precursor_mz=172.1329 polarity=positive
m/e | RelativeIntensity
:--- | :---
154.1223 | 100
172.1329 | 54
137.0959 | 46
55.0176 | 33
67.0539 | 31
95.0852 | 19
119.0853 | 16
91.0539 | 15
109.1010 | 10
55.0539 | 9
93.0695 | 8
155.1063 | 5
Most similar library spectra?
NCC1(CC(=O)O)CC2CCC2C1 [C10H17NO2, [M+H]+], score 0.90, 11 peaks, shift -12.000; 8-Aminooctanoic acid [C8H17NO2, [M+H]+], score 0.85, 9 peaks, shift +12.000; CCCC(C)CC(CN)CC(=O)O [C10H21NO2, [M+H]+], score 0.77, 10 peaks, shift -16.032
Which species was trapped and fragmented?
[M+H]+
Formulas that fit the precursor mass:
C9H17NO2 (-1.8 ppm)
Top-ranked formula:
C9H17NO2
Neutral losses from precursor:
H2O (water) to 154.1223
Which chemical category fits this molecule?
Carboxylic acids and derivatives / Amino acids, peptides, and analogues
Structural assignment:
NCC1(CC(=O)O)CCCCC1
Compound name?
gabapentin
Instrument:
Orbitrap ID-X
CE:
stepped or merged NCE 20/30/60
